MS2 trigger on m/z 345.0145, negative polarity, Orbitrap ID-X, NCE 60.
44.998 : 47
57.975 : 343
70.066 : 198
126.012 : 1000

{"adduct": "[M+HCOO]-", "candidate_formulas": "C7H10F2N4O3S2 (+0.2 ppm), C12H13ClN2OS2 (+1.7 ppm), C17H7ClF2O (+3.2 ppm), C10H18ClO2PS2 (-3.8 ppm), C10H9FN4O2S2 (+4.0 ppm); 39 CHNOPSFCl formulas within 5 ppm", "formula": "C12H13ClN2OS2", "smiles": "O=C(CCSC1=NCCS1)Nc1ccc(Cl)cc1", "name": "N-(4-chlorophenyl)-3-(4,5-dihydro-1,3-thiazol-2-ylsulfanyl)propanamide"}
